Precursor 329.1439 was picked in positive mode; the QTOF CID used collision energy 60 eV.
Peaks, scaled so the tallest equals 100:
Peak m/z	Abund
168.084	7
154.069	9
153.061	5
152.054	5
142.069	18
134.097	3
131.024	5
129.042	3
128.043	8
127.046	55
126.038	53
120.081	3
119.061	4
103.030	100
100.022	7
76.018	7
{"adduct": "[M+H]+", "formula": "C17H20N4OS", "smiles": "Cc1nc(C(C)C)sc1C(C)N(C)C(=O)c1ccc(C#N)cn1"}
